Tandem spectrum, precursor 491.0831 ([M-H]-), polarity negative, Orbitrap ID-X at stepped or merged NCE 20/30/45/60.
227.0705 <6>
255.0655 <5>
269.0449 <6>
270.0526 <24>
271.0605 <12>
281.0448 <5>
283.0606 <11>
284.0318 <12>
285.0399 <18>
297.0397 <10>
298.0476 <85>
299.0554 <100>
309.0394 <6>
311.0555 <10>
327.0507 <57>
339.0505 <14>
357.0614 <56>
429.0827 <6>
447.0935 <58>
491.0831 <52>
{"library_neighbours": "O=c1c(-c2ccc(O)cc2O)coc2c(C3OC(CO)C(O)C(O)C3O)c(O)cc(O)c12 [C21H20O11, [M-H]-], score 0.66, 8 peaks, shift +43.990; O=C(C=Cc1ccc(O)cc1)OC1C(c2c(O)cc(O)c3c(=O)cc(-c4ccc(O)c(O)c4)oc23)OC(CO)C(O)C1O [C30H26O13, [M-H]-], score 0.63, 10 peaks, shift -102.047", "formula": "C22H20O13", "neutral_losses": "CO2 (carbon dioxide) to 447.0935", "groups": "carboxylic acid; ketone; phenol; alcohol; benzene ring", "smiles": "C1(CO)OC(c2c(O)c(O)c3c(c2O)C(=O)c2c(cc(O)c(C(=O)O)c2C)C3=O)C(O)C(O)C1O", "name": "Carminic acid"}
